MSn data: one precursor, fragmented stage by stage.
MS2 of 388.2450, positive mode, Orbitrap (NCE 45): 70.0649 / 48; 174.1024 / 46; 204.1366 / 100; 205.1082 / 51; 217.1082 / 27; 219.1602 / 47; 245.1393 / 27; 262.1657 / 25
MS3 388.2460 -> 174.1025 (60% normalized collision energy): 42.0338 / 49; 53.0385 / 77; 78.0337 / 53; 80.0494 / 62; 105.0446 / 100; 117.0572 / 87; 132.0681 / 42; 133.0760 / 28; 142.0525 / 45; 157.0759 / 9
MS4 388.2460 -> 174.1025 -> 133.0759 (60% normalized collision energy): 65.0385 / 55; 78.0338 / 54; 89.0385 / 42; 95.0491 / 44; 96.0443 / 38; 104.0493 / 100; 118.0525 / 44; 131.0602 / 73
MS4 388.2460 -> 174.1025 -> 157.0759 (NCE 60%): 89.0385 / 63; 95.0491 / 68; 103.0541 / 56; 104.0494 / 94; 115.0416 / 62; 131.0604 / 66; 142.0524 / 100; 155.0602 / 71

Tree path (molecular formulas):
C19H30N7O2+ -(C9H18N4O2)-> C10H12N3+ -(C2H3N)-> C8H9N2+
C19H30N7O2+ -(C9H18N4O2)-> C10H12N3+ -(H3N)-> C10H9N2+
adduct: [M+H]+
formula: C19H29N7O2
smiles: CCc1noc(CN(C)C(=O)c2nc(C)c(C)c(N3CCC(N(C)C)C3)n2)n1
